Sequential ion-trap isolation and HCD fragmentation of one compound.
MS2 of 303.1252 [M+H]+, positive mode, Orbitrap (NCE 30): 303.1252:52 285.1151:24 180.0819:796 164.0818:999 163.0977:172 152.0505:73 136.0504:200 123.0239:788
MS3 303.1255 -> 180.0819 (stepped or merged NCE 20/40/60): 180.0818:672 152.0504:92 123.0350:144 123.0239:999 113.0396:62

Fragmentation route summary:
C15H16FN4O2+ -(C5H5N3O)-> C10H11FNO+
Q: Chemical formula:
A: C15H15FN4O2
Q: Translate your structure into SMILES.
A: C(CNC(=O)c1cnccn1)CNC(=O)c1ccccc1F
